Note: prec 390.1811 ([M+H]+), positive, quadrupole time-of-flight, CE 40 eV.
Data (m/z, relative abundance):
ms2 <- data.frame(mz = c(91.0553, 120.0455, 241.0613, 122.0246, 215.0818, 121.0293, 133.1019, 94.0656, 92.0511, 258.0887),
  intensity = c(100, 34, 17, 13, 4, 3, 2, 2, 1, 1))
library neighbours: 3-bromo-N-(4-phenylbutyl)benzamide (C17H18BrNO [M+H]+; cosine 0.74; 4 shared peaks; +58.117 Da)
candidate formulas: C23H23N3O3 (-0.3 ppm), C14H29ClFN3O6 (+2.4 ppm), C23H26ClF2N (+4.2 ppm), C23H23F4N (-7.3 ppm), C14H26F3N3O6 (-9.1 ppm); 91 CHNOPSFCl formulas within 10 ppm
formula: C23H23N3O3
fragments: 241.0613 C13H9N2O3+, 215.0818 C12H11N2O2+, 122.0246 C6H4NO2+, 120.0455 C7H6NO+, 91.0553 C7H7+
smiles: CCCC(NC(=O)c1ccc(NC(=O)c2ccc(=O)[nH]c2)cc1)c1ccccc1
name: 6-oxo-N-{4-[(1-phenylbutyl)carbamoyl]phenyl}-1,6-dihydropyridine-3-carboxamide
